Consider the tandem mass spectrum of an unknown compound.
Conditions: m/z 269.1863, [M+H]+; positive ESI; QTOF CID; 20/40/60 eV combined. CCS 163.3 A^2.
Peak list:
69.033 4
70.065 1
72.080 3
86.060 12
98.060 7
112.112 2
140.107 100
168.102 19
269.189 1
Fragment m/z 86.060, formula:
C4H8NO+
Formula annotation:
C14H24N2O3
How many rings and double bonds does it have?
4
Groups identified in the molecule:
amide; lactam
SMILES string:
CC(C)C(C(=O)NCC1CCCO1)N1CCCC1=O
